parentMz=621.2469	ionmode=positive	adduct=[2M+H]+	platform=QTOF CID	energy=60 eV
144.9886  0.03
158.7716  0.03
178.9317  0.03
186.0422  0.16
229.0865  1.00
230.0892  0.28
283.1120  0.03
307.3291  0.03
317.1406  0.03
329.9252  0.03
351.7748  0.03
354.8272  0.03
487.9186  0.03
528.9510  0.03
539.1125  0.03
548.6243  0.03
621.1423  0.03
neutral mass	310.1197
formula	C14H19ClN4O2
rdbe	7
smiles	COc1ncc(Cl)c(N2CCN(C(=O)C3CC3C)CC2)n1
